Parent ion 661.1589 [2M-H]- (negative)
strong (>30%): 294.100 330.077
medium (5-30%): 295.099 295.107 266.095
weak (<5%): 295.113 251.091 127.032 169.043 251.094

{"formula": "C15H14ClN5O2", "smiles": "N#Cc1ccc(Cl)c(C(=O)N2CCCCC2c2nc(=O)[nH][nH]2)c1", "instrument": "Bruker timsTOF Pro 2", "collision_energy": "stepped 20/40/60 eV", "ccs": "241.7"}
